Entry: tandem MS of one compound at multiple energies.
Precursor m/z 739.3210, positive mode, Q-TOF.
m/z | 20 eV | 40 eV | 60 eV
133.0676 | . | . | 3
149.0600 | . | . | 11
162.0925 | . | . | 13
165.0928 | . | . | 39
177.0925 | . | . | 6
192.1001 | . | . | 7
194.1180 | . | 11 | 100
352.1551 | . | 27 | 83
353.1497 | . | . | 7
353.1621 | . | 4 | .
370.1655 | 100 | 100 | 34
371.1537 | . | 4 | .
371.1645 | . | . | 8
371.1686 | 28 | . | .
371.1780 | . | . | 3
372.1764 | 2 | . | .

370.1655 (C21H24NO5+) rules the low-energy spectrum, and 194.1180 (C11H16NO2+) rules the high-energy one.
- So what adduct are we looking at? [2M+H]+
- Suggest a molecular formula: C21H23NO5
- Structure, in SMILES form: COc1cc2c(cc1OC)CN(C(=O)CCc1ccc(C(=O)O)cc1)CC2
